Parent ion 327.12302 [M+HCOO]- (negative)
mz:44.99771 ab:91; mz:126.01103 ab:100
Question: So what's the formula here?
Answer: C13H19ClN4O
Question: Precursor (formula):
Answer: C14H20ClN4O3-
Question: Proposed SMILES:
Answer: c1(Cl)ccc(NC(=O)NCCN2CCNCC2)cc1
Question: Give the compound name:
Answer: 3-(4-Chlorophenyl)-1-[2-(piperazin-1-yl)ethyl]urea
Question: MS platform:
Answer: Orbitrap ID-X
Question: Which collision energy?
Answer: NCE 60
